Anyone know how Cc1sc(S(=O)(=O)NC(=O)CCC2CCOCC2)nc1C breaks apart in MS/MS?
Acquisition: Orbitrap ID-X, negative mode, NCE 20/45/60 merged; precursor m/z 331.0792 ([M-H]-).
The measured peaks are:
+ below 5%: 78.0344 [C5H4N-], 181.0976
++ 5-30%: 112.0222 [C5H6NS-]
+++ above 30% of base peak: 41.9981 [CNO-], 128.0171 [C5H6NOS-], 331.0793 [C13H19N2O4S2-]
